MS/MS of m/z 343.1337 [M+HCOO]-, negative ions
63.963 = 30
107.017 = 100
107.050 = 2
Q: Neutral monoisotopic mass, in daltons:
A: 298.1351
Q: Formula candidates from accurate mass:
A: C22H18O (-0.9 ppm), C14H22N2O3S (+1.3 ppm), C12H24F2N2S2 (+2.0 ppm); 32 CHNOPSFCl formulas within 10 ppm
Q: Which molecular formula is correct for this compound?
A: C14H22N2O3S
Q: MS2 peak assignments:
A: 107.017 C3H7O2S-; 63.963 O2S-
Q: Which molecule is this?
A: 2-({4-[(propane-2-sulfonyl)methyl]phenyl}amino)butanamide
Q: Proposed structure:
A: CC(C)S(=O)(=O)Cc1ccc(NC(CC)C(N)=O)cc1
Q: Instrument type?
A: Bruker timsTOF Pro 2
Q: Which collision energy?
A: stepped 20/40/60 eV
Q: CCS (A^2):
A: 183.3
